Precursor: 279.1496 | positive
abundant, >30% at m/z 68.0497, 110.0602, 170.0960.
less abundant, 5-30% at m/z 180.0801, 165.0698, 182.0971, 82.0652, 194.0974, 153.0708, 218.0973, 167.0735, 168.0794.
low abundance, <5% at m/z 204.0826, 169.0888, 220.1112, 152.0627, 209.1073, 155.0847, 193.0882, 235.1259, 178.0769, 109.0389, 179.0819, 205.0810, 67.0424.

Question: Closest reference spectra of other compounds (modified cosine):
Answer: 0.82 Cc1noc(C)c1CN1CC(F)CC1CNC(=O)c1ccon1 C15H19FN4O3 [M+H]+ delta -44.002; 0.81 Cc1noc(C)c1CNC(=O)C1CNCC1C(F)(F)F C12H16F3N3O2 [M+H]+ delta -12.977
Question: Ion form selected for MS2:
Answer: [M+H]+
Question: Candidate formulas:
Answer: C10H20ClFN6 (+0.4 ppm), C18H18N2O (+1.5 ppm), C11H15FN8 (+7.0 ppm); 16 CHNOPSFCl formulas within 10 ppm
Question: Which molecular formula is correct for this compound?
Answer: C18H18N2O
Question: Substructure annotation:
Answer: aniline nitrogen; benzene ring
Question: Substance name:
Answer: N-[(3,5-dimethyl-1,2-oxazol-4-yl)methyl]-[1,1'-biphenyl]-2-amine
Question: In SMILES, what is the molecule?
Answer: Cc1noc(C)c1CNc1ccccc1-c1ccccc1
Question: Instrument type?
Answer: Bruker timsTOF Pro 2
Question: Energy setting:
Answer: 40 eV
Question: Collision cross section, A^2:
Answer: 161.4
